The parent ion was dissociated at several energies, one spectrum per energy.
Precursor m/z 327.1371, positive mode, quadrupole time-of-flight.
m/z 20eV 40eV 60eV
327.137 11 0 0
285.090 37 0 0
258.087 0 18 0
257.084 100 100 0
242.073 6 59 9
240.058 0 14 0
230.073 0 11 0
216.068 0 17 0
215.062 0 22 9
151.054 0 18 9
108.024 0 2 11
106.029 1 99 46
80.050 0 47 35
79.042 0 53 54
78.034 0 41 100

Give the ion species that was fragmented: [M+H]+
Peak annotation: 285.090 C13H10FN6O+; 216.068 C10H7FN5+; 215.062 C12H8FN2O+; 108.024 C6H3FN+; 106.029 C6H4NO+; 80.050 C5H6N+; 78.034 C5H4N+
Elemental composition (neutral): C16H15FN6O
Identify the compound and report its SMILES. CC(C)n1nnnc1-c1ccc(NC(=O)c2cccnc2)cc1F
